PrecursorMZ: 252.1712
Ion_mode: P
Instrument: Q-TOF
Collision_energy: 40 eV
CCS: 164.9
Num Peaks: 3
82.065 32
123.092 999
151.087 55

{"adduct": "[M+H]+", "formula": "C13H21N3O2", "fragments": "151.087 C8H11N2O+; 123.092 C7H11N2+; 82.065 C5H8N+", "name": "N-[(oxolan-2-yl)methyl]-2-(1,3,5-trimethyl-1H-pyrazol-4-yl)acetamide", "smiles": "n1(C)nc(C)c(CC(=O)NCC2CCCO2)c1C"}
